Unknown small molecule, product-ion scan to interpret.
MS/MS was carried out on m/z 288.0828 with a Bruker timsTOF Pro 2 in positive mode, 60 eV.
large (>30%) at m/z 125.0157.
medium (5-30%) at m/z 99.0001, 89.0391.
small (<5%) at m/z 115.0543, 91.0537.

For [M+H]+ the neutral molecule weighs 288.0828 - 1.0073 = 287.0755.
How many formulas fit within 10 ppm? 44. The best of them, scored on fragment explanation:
C6H9F4N7O2 +0.5 ppm, 100%
C11H12ClF2N5 +2.1 ppm, 100%
C11H17N3O2S2 -2.4 ppm, 100%
C13H18ClNO2S +2.9 ppm, 100%
C9H11F2N7S -3.3 ppm, 100%
Fragment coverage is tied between C13H18ClNO2S and C6H9F4N7O2; the assignment is C13H18ClNO2S (+2.9 ppm, RDBE 5).
Fragment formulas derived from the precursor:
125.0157 C7H6Cl+, loss of C6H13NO2S; chlorobenzyl
89.0391 C7H5+, loss of C6H14ClNO2S
Pieces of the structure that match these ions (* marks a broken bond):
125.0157 *Cc1ccc(Cl)cc1
89.0391 *Cc1ccc(*)cc1
Thus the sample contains 4-[3-(4-chlorophenyl)propyl]-1lambda6-thiomorpholine-1,1-dione (C13H18ClNO2S), drawn as O=S1(=O)CCN(CCCc2ccc(Cl)cc2)CC1.
